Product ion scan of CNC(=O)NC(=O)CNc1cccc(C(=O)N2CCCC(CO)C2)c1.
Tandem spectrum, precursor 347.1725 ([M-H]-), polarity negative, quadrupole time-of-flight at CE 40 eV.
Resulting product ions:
# m/z,intensité
104.050,0.11
105.035,0.04
120.045,0.22
132.044,0.28
177.064,0.06
177.067,0.05
192.078,0.08
203.120,0.19
215.118,0.31
217.131,0.18
217.135,0.19
247.144,0.07
272.141,0.05
273.124,0.67
290.154,1.00
291.150,0.04
